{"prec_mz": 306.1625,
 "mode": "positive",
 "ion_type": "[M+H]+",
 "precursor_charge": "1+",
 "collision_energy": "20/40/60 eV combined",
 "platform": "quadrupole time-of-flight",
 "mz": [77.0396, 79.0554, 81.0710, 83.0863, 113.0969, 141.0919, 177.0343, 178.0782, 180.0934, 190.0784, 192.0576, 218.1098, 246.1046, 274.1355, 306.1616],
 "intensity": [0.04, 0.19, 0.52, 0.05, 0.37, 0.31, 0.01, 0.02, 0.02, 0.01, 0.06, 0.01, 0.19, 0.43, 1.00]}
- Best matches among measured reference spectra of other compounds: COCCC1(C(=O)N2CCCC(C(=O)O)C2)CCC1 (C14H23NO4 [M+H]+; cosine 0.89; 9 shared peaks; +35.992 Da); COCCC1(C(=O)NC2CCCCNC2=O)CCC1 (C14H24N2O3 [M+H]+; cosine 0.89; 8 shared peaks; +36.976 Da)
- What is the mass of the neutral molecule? 305.1540
- Formula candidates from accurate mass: C8H22ClF2N7O (+3.2 ppm), C16H20FN3O2 (+4.2 ppm), C13H21F6N (-8.5 ppm); 23 CHNOPSFCl formulas within 10 ppm
- Based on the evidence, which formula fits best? C16H20FN3O2
- What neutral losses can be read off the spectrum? CH4O (methanol) to 274.1355
- Give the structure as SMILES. COCCC1(C(=O)Nc2nc3cc(F)ccc3n2C)CCC1
